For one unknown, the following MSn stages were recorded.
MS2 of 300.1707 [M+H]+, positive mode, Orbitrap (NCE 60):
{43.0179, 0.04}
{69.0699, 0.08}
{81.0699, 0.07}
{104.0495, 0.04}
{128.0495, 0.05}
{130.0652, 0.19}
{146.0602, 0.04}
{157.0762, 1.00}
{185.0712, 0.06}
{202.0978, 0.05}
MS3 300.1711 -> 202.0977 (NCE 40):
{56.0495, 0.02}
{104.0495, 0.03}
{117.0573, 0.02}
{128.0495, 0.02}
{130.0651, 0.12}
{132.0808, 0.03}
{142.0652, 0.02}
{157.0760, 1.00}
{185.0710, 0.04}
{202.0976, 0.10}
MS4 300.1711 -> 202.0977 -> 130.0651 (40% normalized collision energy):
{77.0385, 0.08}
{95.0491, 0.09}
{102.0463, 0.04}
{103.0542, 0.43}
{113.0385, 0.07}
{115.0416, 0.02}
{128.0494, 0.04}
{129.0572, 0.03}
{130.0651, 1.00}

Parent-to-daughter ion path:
C17H22N3O2+ -(C6H10O)-> C11H12N3O+
Identify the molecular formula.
C17H21N3O2
Proposed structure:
CC1(NC(=O)Cc2cnn(-c3ccccc3)c2)CCOCC1
